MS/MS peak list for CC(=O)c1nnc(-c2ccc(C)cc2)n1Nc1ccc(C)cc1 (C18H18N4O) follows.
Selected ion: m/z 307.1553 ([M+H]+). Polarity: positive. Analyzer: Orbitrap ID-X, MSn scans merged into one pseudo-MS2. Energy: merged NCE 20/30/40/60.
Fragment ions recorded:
strong (above 30% of base peak): 91.054 [C7H7+], 119.060, 189.102, 199.086, 307.153
medium (5-30%): 65.038, 109.064
